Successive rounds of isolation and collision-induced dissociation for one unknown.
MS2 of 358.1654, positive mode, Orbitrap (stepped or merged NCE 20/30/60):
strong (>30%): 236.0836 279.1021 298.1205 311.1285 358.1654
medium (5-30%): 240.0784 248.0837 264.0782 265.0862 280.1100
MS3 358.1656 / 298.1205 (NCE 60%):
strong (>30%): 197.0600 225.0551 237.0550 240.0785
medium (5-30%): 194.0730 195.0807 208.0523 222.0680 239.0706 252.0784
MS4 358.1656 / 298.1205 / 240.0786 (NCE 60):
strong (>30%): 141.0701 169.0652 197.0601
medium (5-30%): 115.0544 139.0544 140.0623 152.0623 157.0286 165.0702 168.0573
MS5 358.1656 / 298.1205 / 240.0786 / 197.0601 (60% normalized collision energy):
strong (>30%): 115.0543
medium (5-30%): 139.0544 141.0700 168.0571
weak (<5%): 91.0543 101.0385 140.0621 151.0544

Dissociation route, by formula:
C20H24NO5+, minus C2H6NO gives C18H18O4+, minus C3H6O gives C15H12O3+, minus C2H3O gives C13H9O2+
Adduct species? [M+H]+. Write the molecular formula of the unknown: C20H23NO5. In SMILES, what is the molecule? COc1cc2c(cc1O)CC1c3c(cc(OC)c(OC)c3-2)CC[N+]1(C)[O-]. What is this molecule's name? Rogersine beta-N-oxide.
